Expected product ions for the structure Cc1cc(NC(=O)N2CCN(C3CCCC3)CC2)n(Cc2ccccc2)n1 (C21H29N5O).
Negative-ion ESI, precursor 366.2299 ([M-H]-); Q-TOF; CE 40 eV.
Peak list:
HIGH (>30%): 122.0361 [C5H4N3O-], 212.0830 [C12H10N3O-], 366.2302 [C21H28N5O-]. MID (5-30%): 121.0283 [C5H3N3O-], 275.1758 [C14H21N5O-]. LOW (<5%): 163.0985 [C8H11N4-], 184.0876 [C11H10N3-], 186.1041 [C11H12N3-], 221.1407.
Collision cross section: 201.4
